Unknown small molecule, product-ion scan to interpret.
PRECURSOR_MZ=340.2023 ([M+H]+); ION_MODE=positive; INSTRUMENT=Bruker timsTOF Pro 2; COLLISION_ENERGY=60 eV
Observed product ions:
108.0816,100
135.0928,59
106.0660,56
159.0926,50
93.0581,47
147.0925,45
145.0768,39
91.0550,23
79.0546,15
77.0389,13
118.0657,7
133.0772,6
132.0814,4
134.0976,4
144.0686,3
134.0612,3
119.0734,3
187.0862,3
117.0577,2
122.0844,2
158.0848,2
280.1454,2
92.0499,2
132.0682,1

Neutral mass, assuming [M+H]+: 340.2023 - 1.0073 = 339.1950 Da.
formula_candidates=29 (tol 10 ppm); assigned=C20H25N3O2; error=+1.0 ppm; rdbe=10
What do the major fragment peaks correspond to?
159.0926 C10H11N2+, loss of C10H15NO2
147.0925 C9H11N2+, loss of C11H15NO2
145.0768 C9H9N2+, loss of C11H17NO2
135.0928 C8H11N2+, loss of C12H15NO2
108.0816 C7H10N+, loss of C13H16N2O2
106.0660 C7H8N+, loss of C13H18N2O2
93.0581 C6H7N+, loss of C14H19N2O2
91.0550 C7H7+, loss of C13H19N3O2
79.0546 C6H7+, loss of C14H19N3O2
With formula C20H25N3O2, the structure that explains the spectrum is CC(=O)Nc1ccc(C)cc1NCC(=O)N(c1ccccc1)C(C)C.
